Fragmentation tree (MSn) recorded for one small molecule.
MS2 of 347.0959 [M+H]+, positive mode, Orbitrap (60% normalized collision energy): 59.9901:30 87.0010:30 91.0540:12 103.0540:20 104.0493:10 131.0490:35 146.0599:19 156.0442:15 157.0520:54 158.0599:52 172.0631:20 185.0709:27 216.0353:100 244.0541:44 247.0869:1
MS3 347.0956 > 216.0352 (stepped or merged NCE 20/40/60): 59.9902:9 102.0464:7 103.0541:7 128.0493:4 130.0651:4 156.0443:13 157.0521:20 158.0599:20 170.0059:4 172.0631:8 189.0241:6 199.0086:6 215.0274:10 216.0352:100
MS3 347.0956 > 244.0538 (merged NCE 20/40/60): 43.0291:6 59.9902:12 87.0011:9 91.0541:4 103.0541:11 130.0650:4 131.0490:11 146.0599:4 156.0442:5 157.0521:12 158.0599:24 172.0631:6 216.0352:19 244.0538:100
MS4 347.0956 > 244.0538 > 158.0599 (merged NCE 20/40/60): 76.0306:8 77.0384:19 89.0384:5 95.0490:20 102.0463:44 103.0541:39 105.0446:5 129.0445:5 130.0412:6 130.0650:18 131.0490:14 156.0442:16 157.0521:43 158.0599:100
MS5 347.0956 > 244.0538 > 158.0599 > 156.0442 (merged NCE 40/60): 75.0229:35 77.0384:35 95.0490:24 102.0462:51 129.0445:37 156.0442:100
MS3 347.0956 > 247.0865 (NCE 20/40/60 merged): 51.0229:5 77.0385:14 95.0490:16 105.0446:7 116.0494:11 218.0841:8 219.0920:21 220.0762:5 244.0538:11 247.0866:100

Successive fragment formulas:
C19H15N4OS+ -(C7H5N)-> C12H10N3OS+
Deduce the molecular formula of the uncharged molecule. C19H14N4OS. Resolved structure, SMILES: Cc1c(-c2nnc3n2N=C(c2ccccc2)CS3)oc2ccccc12.
